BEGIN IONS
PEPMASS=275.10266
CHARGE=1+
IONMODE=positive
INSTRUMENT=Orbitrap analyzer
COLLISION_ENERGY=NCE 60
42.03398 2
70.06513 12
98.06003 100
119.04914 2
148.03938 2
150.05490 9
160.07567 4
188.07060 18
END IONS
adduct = [M+H]+
formula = C14H14N2O4
name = 3-(6-Hydroxy-1-oxoisoindolin-2-yl)-1-methylpiperidine-2,6-dione
smiles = CN1C(=O)CCC(N2Cc3ccc(O)cc3C2=O)C1=O
